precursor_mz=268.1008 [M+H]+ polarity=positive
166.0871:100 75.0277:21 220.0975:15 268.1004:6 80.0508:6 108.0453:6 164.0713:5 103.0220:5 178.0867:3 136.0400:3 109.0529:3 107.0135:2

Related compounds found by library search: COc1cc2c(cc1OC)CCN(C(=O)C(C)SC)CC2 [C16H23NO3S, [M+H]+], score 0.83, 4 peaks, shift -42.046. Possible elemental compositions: C13H17NO3S (+2.3 ppm), C11H19F2NS2 (+3.1 ppm), C10H16ClF2N3O (-5.5 ppm), C5H13F4N5O3 (-7.2 ppm); 16 CHNOPSFCl formulas within 10 ppm. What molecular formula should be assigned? C13H17NO3S. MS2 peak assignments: 220.0975 C12H14NO3+; 166.0871 C9H12NO2+; 75.0277 C3H7S+. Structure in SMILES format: CSCCC(=O)Nc1ccc2c(c1)OCCCO2. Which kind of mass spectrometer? Bruker timsTOF Pro 2. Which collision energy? 20/40/60 eV combined. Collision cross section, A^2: 163.6.
